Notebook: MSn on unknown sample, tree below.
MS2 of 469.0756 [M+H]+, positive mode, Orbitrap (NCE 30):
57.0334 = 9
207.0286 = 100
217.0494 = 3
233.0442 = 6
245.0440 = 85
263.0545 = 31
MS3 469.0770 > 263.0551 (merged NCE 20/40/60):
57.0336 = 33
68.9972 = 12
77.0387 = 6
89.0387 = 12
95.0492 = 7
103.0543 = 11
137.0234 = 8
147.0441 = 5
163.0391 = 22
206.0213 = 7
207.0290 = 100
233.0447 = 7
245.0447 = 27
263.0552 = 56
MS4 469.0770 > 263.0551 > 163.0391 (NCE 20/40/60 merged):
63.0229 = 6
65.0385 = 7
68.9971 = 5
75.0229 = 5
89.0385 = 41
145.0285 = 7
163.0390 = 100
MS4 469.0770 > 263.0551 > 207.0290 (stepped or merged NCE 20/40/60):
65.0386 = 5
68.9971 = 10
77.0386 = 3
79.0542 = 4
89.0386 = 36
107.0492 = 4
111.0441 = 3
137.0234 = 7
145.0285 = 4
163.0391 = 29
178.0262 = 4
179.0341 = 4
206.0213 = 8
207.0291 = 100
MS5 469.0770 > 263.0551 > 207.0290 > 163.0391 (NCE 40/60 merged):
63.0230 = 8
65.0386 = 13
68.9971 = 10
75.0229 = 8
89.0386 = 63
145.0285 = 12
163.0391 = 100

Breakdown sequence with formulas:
C23H17O11+ -(C10H6O5)-> C13H11O6+ -(C4H4O3)-> C9H7O3+
C23H17O11+ -(C10H6O5)-> C13H11O6+ -(C3H4O)-> C10H7O5+ -(CO2)-> C9H7O3+
Deduce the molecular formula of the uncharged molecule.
C23H16O11
Structure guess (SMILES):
c12cccc(OCC(O)COc3cccc4oc(C(=O)O)cc(=O)c34)c1c(=O)cc(C(=O)O)o2
What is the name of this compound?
cromolyn
